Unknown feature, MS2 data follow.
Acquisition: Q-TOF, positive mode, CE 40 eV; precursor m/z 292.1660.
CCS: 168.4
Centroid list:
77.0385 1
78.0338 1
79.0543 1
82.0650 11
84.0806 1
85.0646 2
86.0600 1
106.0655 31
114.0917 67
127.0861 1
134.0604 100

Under [M+H]+, neutral M equals 292.1660 - 1.0073 = 291.1587 Da.
Even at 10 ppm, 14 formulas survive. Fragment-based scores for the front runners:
C8H21N9OS -0.9 ppm, 54%
C15H21N3O3 +1.5 ppm, 100%
C9H22N7O2P +5.0 ppm, 54%
C13H18FN7 -7.0 ppm, 100%
Explained-intensity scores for C15H21N3O3 and C13H18FN7 are indistinguishable; the molecular formula is C15H21N3O3 (+1.5 ppm, RDBE 7).
Reading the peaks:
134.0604 C8H8NO+, loss of C7H14N2O2
114.0917 C6H12NO+, loss of C9H10N2O2
106.0655 C7H8N+, loss of C8H14N2O3
82.0650 C5H8N+, loss of C10H14N2O3
Cleavage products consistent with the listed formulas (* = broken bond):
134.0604 *C(=O)Cc1cccnc1C
114.0917 *N1CCCC1(*)COC
106.0655 *Cc1cccnc1C
ID: COCC1(C(N)=O)CCCN1C(=O)Cc1cccnc1C  FORMULA: C15H21N3O3
